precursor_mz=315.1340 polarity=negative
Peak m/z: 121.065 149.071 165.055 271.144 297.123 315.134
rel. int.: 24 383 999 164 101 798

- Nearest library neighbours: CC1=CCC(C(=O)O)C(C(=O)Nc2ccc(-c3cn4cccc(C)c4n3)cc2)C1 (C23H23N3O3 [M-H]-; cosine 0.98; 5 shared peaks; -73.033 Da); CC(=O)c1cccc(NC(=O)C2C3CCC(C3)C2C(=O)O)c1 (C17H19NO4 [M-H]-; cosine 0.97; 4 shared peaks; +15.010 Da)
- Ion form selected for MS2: [M-H]-
- Which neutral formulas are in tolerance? C11H21N6O3P (0.0 ppm), C17H20N2O4 (-3.3 ppm), C8H22FN6O4P (-3.6 ppm); 21 CHNOPSFCl formulas within 5 ppm
- Assigned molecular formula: C17H20N2O4
- Top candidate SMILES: C(=O)(O)C1CC=C(C)CC1C(=O)Nc1ccc(NC(C)=O)cc1
- Instrument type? Orbitrap ID-X
- Which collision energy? NCE 20
